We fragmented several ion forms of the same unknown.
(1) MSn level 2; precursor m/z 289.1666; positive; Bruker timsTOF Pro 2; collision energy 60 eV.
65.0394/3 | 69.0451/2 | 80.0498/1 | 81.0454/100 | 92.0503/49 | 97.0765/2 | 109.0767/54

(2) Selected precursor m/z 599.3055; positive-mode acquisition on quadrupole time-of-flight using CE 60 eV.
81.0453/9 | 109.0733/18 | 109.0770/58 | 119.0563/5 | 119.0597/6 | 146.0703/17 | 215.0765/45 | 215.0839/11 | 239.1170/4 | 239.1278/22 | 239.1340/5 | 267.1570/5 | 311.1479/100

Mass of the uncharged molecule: 288.1593 from 289.1666 as [M+H]+; 288.1581 from 599.3055 as [2M+Na]+.
Write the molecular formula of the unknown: C15H20N4O2. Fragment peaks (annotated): from the [M+H]+ precursor, 109.0767 C6H9N2+, 92.0503 C6H6N+, 81.0454 C4H5N2+. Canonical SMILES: CCn1ccnc1CN(CCC(=O)O)Cc1cccnc1.
